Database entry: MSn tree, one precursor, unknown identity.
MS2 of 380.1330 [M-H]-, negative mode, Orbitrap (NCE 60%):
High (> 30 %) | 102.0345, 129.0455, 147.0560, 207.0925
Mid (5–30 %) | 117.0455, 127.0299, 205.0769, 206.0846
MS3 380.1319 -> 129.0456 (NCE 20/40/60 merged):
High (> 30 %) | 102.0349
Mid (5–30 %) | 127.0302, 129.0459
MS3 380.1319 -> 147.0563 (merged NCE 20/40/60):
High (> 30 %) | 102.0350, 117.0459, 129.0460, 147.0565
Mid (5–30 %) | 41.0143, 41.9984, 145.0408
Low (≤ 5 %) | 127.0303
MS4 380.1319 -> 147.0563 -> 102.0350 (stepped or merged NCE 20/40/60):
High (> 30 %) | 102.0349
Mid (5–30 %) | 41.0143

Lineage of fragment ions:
C20H16F2N5O- -(C12H11F2N3O)-> C8H5N2-
Neutral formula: C20H17F2N5O
Annotated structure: Cn1ncc(NC(=O)C(c2ccccc2)n2cnc3ccccc32)c1C(F)F
